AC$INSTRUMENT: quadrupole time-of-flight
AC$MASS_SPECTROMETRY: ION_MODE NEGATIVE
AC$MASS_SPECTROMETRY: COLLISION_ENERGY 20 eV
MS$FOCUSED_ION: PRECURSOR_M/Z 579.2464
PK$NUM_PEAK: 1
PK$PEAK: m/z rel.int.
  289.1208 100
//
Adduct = [2M-H]-
Neutral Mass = 290.1267
Formula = C15H18N2O4
Smiles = CC(NC(=O)Cc1ccc(N2CCCC2=O)cc1)C(=O)O
